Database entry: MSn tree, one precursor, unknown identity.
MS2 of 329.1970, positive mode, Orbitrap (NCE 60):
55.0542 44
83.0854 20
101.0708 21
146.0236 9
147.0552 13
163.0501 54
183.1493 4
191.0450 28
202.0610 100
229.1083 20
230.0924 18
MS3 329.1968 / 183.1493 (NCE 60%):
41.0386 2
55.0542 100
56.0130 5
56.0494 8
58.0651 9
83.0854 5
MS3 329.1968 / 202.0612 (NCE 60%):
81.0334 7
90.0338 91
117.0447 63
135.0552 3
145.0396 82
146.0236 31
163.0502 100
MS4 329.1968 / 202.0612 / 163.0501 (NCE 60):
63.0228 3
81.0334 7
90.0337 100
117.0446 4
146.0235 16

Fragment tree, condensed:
C18H25N4O2+, minus C8H6N2O gives C10H19N2O+
C18H25N4O2+, minus C8H17N gives C10H8N3O2+, minus C2HN gives C8H7N2O2+
1. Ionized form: [M+H]+
2. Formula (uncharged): C18H24N4O2
3. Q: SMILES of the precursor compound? O=C(NCCCNC1CCCCC1)c1nc(=O)c2ccccc2[nH]1
